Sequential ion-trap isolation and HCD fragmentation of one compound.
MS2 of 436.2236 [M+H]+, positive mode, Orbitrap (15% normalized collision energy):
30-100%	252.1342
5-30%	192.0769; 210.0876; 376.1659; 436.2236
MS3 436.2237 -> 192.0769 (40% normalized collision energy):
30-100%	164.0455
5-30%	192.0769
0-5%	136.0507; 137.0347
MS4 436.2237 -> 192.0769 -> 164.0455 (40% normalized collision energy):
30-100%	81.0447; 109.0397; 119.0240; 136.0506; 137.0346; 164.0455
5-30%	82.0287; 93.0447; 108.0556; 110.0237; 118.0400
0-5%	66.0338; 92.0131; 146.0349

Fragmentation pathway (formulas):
C25H30N3O4+ -(C16H20O2)-> C9H10N3O2+ -(C2H4)-> C7H6N3O2+
Based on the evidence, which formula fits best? C25H29N3O4. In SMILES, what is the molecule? CC(C)OCCCN1CC2=C(C1=O)C(c1ccc(OCc3ccccc3)cc1)NC(=O)N2.
